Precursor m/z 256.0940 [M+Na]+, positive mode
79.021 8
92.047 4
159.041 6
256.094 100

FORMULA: C13H15NO3
PRECURSOR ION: C13H15NNaO3+
FRAGMENTS: 92.047 C4H7NNa+
SMILES: Cc1cccc(C(=O)N2CCCC2C(=O)O)c1
NAME: (2R)-1-(3-methylbenzoyl)pyrrolidine-2-carboxylic acid
INSTRUMENT: Orbitrap ID-X
COLLISION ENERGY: NCE 20
